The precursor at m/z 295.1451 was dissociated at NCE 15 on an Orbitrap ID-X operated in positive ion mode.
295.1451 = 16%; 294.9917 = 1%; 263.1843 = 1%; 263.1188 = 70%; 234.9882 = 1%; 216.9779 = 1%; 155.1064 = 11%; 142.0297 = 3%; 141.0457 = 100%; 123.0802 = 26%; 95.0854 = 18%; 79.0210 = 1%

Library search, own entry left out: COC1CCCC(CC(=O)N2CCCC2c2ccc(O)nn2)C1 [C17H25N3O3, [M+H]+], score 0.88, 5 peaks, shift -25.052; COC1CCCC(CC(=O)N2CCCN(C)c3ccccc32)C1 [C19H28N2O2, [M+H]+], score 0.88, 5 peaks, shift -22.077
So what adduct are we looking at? [M+H]+
Monoisotopic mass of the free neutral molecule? 294.1380
Formula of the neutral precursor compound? C15H19FN2O3
Structure, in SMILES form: COC(=O)C1CCCCC1(C)NC(=O)c1ccc(F)cn1
